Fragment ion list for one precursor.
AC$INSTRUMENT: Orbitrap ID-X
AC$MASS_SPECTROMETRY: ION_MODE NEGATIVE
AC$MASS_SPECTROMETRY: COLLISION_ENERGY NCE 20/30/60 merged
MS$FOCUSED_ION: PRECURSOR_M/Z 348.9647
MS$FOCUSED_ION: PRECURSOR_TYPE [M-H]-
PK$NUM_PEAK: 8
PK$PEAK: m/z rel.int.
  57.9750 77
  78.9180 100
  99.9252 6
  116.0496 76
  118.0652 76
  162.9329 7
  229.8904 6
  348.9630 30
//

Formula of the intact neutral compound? C14H11BrN2O2S. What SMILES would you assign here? O=C(NC(=S)N1CCc2ccccc21)c1ccc(Br)o1.
